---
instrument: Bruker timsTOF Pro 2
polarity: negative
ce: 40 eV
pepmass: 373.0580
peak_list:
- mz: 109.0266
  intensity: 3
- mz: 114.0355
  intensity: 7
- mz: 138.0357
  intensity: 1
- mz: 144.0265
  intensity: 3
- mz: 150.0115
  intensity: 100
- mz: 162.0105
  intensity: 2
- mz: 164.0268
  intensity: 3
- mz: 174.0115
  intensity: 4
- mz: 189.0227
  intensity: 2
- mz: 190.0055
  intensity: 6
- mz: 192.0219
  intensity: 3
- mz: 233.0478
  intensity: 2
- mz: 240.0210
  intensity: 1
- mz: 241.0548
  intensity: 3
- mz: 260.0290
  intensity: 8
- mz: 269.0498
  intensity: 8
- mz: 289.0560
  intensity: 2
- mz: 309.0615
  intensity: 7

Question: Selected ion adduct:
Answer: [M-H]-
Question: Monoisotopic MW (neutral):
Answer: 374.0645
Question: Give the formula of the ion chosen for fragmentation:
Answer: C16H13ClF3N2O3-
Question: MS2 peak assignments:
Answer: 309.0615 C15H12ClF2N2O-, 190.0055 C10H5ClNO-, 174.0115 C10H5ClN-, 164.0268 C9H7ClN-, 150.0115 C8H5ClN-
Question: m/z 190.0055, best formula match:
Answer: C10H5ClNO-
Question: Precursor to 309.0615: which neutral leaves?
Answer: CHFO2
Question: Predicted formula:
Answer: C16H14ClF3N2O3
Question: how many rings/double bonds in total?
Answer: 9
Question: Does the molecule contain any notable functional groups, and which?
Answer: carboxylic acid; amide; benzene ring; indole; pyrrolidine; trifluoromethyl; aryl chloride
Question: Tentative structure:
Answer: N1(C(=O)Cn2ccc3ccc(Cl)cc32)CCC(C(=O)O)(C(F)(F)F)C1
